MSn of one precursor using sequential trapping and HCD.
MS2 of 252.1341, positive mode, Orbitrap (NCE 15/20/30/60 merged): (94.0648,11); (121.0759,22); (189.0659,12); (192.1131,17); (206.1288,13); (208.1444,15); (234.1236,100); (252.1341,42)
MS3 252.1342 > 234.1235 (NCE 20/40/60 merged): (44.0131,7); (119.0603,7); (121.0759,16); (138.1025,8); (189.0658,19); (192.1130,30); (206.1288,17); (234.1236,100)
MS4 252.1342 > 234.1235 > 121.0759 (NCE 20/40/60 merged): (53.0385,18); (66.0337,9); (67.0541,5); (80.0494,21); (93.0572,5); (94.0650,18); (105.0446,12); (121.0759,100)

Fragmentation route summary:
C12H18N3O3+ -(H2O)-> C12H16N3O2+ -(C5H7NO2)-> C7H9N2+
ADDUCT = [M+H]+
FORMULA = C12H17N3O3
SMILES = O=C(O)C1CCC(=O)N(CC)C1c1cnn(C)c1
